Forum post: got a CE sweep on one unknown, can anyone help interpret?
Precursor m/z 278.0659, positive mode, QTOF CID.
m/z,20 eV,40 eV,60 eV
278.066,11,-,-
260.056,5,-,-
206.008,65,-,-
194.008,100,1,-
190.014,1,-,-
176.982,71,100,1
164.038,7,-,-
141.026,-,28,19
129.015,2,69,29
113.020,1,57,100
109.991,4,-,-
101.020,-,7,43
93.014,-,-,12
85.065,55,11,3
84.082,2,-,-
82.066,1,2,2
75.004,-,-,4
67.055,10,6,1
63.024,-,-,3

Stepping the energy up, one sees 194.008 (C6H6F2NO2S+) lose its lead to 113.020 (C6H3F2+).
ADDUCT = [M+H]+
FRAGMENTS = 206.008 C7H6F2NO2S+; 194.008 C6H6F2NO2S+; 176.982 C6H3F2O2S+; 113.020 C6H3F2+; 93.014 C6H2F+; 85.065 C5H9O+; 67.055 C5H7+
FORMULA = C11H13F2NO3S
SMILES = O=S(=O)(NCC1CCCO1)c1c(F)cccc1F
NAME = 2,6-difluoro-N-[(oxolan-2-yl)methyl]benzene-1-sulfonamide
